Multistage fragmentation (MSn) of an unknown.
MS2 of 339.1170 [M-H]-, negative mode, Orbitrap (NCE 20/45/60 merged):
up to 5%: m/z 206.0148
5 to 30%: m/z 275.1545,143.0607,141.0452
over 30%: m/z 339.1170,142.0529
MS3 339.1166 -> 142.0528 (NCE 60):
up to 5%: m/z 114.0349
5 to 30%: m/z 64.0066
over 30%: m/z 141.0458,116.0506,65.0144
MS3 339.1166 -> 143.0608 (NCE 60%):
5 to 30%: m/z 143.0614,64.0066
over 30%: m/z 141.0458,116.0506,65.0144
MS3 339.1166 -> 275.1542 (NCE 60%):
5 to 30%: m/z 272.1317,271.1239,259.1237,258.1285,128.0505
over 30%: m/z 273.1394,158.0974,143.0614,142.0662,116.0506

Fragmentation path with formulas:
C19H19N2O2S- -(C10H13O2S)-> C9H6N2-
C19H19N2O2S- -(C10H12O2S)-> C9H7N2-
{"formula": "C19H20N2O2S", "smiles": "Cc1cc(C)c(C)c(S(=O)(=O)Nc2cnc3ccccc3c2)c1C"}
